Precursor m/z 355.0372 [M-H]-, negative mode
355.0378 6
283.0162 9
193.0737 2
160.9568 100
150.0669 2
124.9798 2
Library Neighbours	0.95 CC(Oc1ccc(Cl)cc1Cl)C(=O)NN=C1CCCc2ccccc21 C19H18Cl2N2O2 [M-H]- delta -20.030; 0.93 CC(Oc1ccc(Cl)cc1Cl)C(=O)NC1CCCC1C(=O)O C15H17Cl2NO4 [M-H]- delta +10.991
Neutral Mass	356.0443
Formula	C14H14Cl2N4O3
Smiles	CC(Oc1cccc(Cl)c1Cl)C(=O)Nc1ccn(CC(N)=O)n1
Name	N-[1-(carbamoylmethyl)-1H-pyrazol-3-yl]-2-(2,3-dichlorophenoxy)propanamide
Instrument	Bruker timsTOF Pro 2
Collision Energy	20/40/60 eV combined
Ccs	183.7
